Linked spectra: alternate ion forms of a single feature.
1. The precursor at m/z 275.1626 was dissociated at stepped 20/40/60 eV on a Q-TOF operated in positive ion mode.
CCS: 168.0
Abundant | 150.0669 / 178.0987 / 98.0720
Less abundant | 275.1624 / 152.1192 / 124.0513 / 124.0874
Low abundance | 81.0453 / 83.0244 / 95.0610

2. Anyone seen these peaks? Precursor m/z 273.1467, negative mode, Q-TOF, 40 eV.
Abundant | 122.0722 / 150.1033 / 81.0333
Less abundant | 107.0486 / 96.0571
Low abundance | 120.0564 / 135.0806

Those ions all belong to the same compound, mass 274.1553 from 275.1626 as [M+H]+, 274.1540 from 273.1467 as [M-H]-.
- Top-ranked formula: C13H18N6O
- Major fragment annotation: from the [M+H]+ precursor, 178.0987 C9H12N3O+, 152.1192 C8H14N3+, 150.0669 C7H8N3O+, 124.0513 C5H6N3O+, 98.0720 C4H8N3+
- Any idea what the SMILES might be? Cn1ccc(NC(=O)Nc2cc(C3CCC3)nn2C)n1
